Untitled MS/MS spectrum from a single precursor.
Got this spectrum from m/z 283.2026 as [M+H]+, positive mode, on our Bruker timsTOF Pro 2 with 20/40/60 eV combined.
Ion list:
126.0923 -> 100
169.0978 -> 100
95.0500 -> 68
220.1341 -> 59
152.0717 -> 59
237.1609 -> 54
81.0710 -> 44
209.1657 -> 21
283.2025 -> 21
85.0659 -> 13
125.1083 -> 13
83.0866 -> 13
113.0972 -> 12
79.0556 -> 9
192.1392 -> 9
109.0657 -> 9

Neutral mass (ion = [M+H]+): 283.2026 - 1.0073 = 282.1953 Da.
Mass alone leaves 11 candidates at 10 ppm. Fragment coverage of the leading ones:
C8H26N8OS +1.0 ppm, 53%
C15H26N2O3 +3.5 ppm, 90%
C13H23FN6 -5.3 ppm, 37%
C9H27N6O2P +7.1 ppm, 48%
Looks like C15H26N2O3 is the answer: fragments fit, +3.5 ppm, RDBE 4.
Fragment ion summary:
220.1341 C13H18NO2+, loss of C2H9NO
169.0978 C8H13N2O2+, loss of C7H14O
152.0717 C8H10NO2+, loss of C7H17NO
126.0923 C7H12NO+, loss of C8H15NO2
95.0500 C6H7O+, loss of C9H20N2O2
Bond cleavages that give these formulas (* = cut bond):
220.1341 *C(=O)C1CCCC(NC(=O)C2(*)CCCC2)C1
169.0978 *C(=O)NC1CCCC(C(N)=O)C1
152.0717 *C(=O)NC1CCCC(C(*)=O)C1
126.0923 *C1CCCC(C(N)=O)C1
Assigned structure CCOC1(C(=O)NC2CCCC(C(N)=O)C2)CCCC1; molecular formula C15H26N2O3.
The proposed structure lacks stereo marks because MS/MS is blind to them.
